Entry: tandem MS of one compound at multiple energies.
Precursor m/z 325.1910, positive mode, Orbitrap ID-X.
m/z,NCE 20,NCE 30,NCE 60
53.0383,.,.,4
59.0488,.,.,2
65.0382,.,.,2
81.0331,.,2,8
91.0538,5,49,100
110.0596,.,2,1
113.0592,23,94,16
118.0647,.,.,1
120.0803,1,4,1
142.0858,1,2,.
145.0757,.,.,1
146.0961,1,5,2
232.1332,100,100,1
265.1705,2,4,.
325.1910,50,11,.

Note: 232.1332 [C14H18NO2+] is the top peak at low CE, replaced by 91.0538 [C7H7+] once the energy is high.
Q: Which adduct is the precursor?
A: [M+H]+
Q: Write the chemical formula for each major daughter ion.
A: 232.1332 C14H18NO2+; 113.0592 C6H9O2+; 91.0538 C7H7+
Q: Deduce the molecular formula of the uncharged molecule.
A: C20H24N2O2
Q: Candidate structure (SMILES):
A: COC(=O)C1(Nc2ccccc2)CCN(Cc2ccccc2)CC1
